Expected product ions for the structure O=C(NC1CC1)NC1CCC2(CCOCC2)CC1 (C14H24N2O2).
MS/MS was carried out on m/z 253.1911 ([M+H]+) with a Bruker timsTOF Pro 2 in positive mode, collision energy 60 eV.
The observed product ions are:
(65.039,113) C5H5+; (67.054,262) C5H7+; (77.038,999) C6H5+; (79.054,666) C6H7+;
(81.070,648) C6H9+; (91.055,777) C7H7+; (93.068,62); (95.087,24) C7H11+;
(103.052,30); (105.072,97) C8H9+; (107.087,80) C8H11+; (109.099,28)
